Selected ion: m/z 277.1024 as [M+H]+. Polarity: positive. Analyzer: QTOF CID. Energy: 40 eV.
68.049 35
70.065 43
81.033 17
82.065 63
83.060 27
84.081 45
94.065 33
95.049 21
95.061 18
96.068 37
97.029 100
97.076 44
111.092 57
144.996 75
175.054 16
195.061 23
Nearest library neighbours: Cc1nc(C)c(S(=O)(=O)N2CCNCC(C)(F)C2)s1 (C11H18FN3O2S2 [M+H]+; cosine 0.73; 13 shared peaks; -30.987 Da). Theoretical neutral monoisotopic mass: 276.0944. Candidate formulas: C11H14F6O (+0.9 ppm), C11H17FN2O3S (+2.7 ppm), C9H19F2O5P (+4.7 ppm), C9H14F2N6S (-6.3 ppm); 35 CHNOPSFCl formulas within 10 ppm. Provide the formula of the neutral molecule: C11H17FN2O3S. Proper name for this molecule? 6-fluoro-6-methyl-1-[(5-methylfuran-2-yl)sulfonyl]-1,4-diazepane. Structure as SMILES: c1cc(S(=O)(=O)N2CCNCC(C)(F)C2)oc1C.
